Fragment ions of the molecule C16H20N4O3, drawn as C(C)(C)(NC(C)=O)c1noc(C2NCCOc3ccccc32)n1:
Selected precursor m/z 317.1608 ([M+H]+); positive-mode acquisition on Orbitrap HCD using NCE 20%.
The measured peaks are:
128.0818  8 <C5H10N3O+>
148.0757  100 <C9H10NO+>
170.0927  12 <C7H12N3O2+>
